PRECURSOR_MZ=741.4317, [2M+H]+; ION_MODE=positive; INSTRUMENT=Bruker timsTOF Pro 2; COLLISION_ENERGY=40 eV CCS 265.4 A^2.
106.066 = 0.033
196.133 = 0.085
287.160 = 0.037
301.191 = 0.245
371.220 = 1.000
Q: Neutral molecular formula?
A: C19H26N6O2
Q: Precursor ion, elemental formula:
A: C38H53N12O4+
Q: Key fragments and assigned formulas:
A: 371.220 C19H27N6O2+; 301.191 C18H25N2O2+; 196.133 C11H18NO2+
Q: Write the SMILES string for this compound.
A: CC(C)(C)C(=O)N1CCC(C(=O)Nc2ccc(Cc3nnn[nH]3)cc2)CC1
